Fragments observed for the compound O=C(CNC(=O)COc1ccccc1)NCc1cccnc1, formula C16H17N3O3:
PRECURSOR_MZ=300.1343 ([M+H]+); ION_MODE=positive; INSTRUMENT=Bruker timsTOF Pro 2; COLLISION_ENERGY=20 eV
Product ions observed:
mz,intensity
92.0496,9
94.0653,6
107.0493,3
109.0764,54
164.0711,22
178.0982,12
192.0665,6
255.1137,3
272.1401,3
282.1235,2
300.1348,100
Ion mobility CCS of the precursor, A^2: 159.7
